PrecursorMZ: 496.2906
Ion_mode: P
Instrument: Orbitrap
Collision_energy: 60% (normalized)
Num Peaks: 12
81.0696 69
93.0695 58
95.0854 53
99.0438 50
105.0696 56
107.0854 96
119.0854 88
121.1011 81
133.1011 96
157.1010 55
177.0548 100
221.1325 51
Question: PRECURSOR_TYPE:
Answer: [M+NH4]+
Question: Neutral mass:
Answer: 478.2567
Question: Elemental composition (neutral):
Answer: C26H38O8
Question: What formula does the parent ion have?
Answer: C26H42NO8+
Question: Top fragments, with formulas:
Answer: 177.0548 C10H9O3+, 133.1011 C10H13+, 107.0854 C8H11+
Question: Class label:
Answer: Eicosanoids
Question: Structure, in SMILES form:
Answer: C=C1CC2C(C)(CCC(=O)O)C(C(C)(C)O)CCC2(C)C2(C(=O)OC)C(=O)C(C)(O)C(=O)C12C
